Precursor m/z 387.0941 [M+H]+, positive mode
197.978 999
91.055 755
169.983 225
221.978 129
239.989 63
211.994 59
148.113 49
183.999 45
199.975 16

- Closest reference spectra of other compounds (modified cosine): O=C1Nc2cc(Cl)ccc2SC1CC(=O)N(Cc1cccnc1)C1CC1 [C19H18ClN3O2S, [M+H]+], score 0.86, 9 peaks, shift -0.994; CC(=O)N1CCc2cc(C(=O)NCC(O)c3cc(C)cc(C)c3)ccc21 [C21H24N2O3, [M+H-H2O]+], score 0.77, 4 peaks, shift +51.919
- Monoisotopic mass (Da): 386.0856
- Assigned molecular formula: C20H19ClN2O2S
- Note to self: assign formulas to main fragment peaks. 239.989 C10H7ClNO2S+; 221.978 C10H5ClNOS+; 211.994 C9H7ClNOS+; 197.978 C8H5ClNOS+; 183.999 C8H7ClNS+; 169.983 C7H5ClNS+; 148.113 C10H14N+; 91.055 C7H7+
- What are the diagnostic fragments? 91.055 = benzyl/tropylium
- Inferred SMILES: O=C1Nc2cc(Cl)ccc2SC1CC(=O)N(Cc1ccccc1)C1CC1
- What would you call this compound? N-benzyl-2-(6-chloro-3-oxo-3,4-dihydro-2H-1,4-benzothiazin-2-yl)-N-cyclopropylacetamide
- Instrument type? Bruker timsTOF Pro 2
- Which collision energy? 40 eV
- Collision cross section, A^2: 191.2
